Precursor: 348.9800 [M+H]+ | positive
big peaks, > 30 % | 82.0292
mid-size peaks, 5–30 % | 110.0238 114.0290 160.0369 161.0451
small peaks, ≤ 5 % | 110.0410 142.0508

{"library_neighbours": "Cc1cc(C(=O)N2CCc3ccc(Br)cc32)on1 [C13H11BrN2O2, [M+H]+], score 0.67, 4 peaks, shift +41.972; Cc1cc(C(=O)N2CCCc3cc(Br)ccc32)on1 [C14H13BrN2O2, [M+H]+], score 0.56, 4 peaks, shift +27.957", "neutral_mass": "347.9721", "formula": "C12H8BrF3N2O2", "fragments": "161.0451 C7H6F3N+; 160.0369 C7H5F3N+; 110.0238 C5H4NO2+; 82.0292 C4H4NO+", "smiles": "O=C(Cc1ccon1)Nc1cc(C(F)(F)F)ccc1Br", "name": "N-[2-bromo-5-(trifluoromethyl)phenyl]-2-(1,2-oxazol-3-yl)acetamide", "instrument": "Bruker timsTOF Pro 2", "collision_energy": "60 eV", "ccs": "164.5"}
